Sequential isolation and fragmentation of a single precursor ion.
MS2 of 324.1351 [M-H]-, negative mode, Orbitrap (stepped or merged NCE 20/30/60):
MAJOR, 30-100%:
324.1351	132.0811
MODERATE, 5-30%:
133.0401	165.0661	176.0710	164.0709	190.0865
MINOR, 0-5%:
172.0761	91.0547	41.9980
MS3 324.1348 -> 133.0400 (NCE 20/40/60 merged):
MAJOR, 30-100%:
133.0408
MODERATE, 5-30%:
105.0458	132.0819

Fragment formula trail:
C18H18N3O3- -(C11H13NO2)-> C7H5N2O-
1. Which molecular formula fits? C18H19N3O3
2. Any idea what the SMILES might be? O=C(NCc1ccccn1)C1COCC(=O)N1Cc1ccccc1
